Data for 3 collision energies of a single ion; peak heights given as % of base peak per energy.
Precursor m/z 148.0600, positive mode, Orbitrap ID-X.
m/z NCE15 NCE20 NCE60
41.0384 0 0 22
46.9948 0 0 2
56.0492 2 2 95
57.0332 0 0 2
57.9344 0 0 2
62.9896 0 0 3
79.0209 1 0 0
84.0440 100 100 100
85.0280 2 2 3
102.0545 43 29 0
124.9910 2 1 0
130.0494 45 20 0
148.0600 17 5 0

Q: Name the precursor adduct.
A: [M+H]+
Q: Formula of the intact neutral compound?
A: C5H9NO4
Q: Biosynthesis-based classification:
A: Amino acids and Peptides > Small peptides
Q: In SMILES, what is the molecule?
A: O=C(O)C(N)CCC(=O)O
Q: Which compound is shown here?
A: D-glutamic acid
